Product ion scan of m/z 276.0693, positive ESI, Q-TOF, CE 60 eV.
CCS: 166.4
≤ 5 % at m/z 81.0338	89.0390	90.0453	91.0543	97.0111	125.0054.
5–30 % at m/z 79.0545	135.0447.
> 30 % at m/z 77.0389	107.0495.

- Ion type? [M+H]+
- Provide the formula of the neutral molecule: C14H13NO3S
- Resolved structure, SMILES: c1cc(C(=O)O)ccc1CNC(=O)c1cscc1C
